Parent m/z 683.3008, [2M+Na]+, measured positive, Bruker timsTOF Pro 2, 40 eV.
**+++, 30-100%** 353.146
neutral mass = 330.1555
formula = C16H21F3N2O2
precursor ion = C32H42F6N4NaO4+
rdbe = 6
